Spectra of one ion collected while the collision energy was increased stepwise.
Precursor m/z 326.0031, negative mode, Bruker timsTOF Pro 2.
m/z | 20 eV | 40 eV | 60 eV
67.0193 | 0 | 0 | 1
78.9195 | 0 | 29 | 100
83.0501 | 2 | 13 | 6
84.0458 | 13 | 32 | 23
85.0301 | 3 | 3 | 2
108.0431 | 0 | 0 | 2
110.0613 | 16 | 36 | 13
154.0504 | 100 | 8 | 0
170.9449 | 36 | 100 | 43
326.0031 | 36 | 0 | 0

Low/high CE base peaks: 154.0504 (C7H8NO3-) / 78.9195 (Br-).
Adduct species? [M-H]-
Annotate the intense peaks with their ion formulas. 170.9449 C6H4BrO-, 154.0504 C7H8NO3-, 110.0613 C6H8NO-, 84.0458 C4H6NO-, 83.0501 C5H7O-, 78.9195 Br-
Provide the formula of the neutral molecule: C13H14BrNO4
Top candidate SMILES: O=C(NCC(Oc1ccc(Br)cc1)C(=O)O)C1CC1
